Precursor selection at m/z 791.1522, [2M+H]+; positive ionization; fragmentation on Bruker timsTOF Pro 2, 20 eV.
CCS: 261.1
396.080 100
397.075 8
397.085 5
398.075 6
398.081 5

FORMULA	C15H17N5O4S2
